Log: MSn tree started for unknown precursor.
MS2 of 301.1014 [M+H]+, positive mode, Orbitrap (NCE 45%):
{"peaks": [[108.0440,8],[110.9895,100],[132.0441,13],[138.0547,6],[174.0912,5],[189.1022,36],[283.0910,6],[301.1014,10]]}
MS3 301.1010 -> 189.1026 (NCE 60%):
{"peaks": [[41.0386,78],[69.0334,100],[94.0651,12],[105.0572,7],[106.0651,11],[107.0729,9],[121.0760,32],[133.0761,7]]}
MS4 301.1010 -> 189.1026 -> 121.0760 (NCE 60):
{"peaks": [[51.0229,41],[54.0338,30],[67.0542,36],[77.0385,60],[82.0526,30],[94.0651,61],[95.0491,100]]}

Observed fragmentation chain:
C16H17N2O2S+ -(C5H4OS)-> C11H13N2O+ -(C4H4O)-> C7H9N2+
{"formula": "C16H16N2O2S", "smiles": "Cc1cc(NC(=O)c2ccsc2)ccc1N1CCCC1=O"}
